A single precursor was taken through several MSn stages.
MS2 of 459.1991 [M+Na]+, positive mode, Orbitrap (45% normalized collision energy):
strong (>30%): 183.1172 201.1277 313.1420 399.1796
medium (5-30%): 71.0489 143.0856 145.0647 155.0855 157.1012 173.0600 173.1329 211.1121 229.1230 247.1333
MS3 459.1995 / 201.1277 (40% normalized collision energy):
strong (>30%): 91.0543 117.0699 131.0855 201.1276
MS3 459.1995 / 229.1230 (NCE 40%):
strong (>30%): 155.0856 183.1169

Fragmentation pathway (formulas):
C23H32NaO8+, minus C8H15NaO6 gives C15H17O2+
Molecular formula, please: C23H32O8. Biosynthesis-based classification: Terpenoids > Sesquiterpenoids. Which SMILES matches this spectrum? C=C1C(=O)OC2CC(COC(=O)C(C)C)=C(C(C)CCCOC(C)=O)C(OC(C)=O)C12. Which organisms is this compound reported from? Eriophyllum lanatum.
